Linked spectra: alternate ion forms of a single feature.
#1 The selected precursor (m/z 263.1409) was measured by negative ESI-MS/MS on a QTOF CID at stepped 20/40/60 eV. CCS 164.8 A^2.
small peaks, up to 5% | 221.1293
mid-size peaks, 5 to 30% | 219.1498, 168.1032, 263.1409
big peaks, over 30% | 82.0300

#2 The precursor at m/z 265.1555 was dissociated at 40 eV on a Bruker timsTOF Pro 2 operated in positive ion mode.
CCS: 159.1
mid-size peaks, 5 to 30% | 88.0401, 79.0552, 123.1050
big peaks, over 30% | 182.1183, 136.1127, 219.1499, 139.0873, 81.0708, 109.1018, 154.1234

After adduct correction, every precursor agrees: 264.1482 from 263.1409 as [M-H]-, 264.1482 from 265.1555 as [M+H]+.
formula	C14H20N2O3
fragments	from the [M+H]+ precursor, 219.1499 C13H19N2O+, 182.1183 C10H16NO2+, 139.0873 C7H11N2O+, 136.1127 C9H14N+, 81.0708 C6H9+
smiles	Cc1cc(CN2C(C(=O)O)CC3CCCCC32)no1
name	1-[(5-methyl-1,2-oxazol-3-yl)methyl]-octahydro-1H-indole-2-carboxylic acid
